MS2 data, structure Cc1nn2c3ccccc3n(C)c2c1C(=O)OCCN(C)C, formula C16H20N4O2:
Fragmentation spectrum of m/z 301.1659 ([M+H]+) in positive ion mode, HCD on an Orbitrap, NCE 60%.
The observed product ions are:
42.0339 Th / 0.02 "C2H4N+"; 44.0495 Th / 0.05 "C2H6N+"; 70.0650 Th / 0.05 "C4H8N+"; 72.0806 Th / 0.73 "C4H10N+"; 116.0494 Th / 0.04; 129.0446 Th / 0.03; 132.0682 Th / 0.03; 143.0603 Th / 0.29; 144.0446 Th / 0.02; 157.0759 Th / 0.04; 158.0712 Th / 0.11; 171.0553 Th / 0.20; 184.0870 Th / 0.44 "C11H10N3+"; 212.0820 Th / 1.00 "C12H10N3O+"; 256.1082 Th / 0.03 "C14H14N3O2+"
